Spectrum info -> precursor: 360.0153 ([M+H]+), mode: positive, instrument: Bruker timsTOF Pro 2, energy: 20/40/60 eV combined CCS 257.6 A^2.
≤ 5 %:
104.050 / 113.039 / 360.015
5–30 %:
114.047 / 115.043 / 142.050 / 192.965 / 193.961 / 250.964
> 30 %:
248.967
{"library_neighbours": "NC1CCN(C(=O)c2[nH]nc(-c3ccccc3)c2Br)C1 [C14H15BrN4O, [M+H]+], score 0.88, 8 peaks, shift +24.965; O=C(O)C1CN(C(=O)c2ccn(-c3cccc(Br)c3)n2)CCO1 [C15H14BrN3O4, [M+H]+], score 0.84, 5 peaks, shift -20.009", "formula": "C16H11BrFN3O", "fragments": "248.967 C10H6BrN2O+", "name": "4-bromo-N-(2-fluorophenyl)-3-phenyl-1H-pyrazole-5-carboxamide", "smiles": "O=C(Nc1ccccc1F)c1[nH]nc(-c2ccccc2)c1Br"}
